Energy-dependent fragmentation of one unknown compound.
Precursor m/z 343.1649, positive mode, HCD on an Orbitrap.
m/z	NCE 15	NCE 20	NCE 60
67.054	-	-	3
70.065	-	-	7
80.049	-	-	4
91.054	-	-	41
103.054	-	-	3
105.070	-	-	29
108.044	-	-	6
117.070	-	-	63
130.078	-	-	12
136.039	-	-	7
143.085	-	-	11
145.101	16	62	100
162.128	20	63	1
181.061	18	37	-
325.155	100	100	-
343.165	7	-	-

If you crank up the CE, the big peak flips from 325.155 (C19H21N2O3+) to 145.101 (C11H13+).
Adduct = [M+H]+
Fragments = 325.155 C19H21N2O3+, 181.061 C8H9N2O3+, 162.128 C11H16N+, 145.101 C11H13+, 143.085 C11H11+, 130.078 C10H10+, 117.070 C9H9+, 105.070 C8H9+
Formula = C19H22N2O4
Smiles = CC(O)(CCc1ccccc1)CNC(=O)Nc1ccc2c(c1)OCO2
